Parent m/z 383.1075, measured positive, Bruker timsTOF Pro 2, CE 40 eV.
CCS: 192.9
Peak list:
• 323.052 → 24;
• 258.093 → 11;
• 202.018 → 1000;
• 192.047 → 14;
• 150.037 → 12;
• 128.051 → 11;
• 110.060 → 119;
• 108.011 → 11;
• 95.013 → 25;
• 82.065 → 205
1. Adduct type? [M+H]+
2. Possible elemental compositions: C11H18F4N2O8 (+0.8 ppm), C17H19FN2O5S (+0.9 ppm), C20H18F4OS (-3.2 ppm), C14H21Cl2FN4O3 (+7.2 ppm), C20H21F3S2 (-9.0 ppm); 169 CHNOPSFCl formulas within 10 ppm
3. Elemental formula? C17H19FN2O5S
4. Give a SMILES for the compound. CN(C)S(=O)(=O)c1cc(C(=O)Nc2ccc(F)cc2OCC2CC2)co1
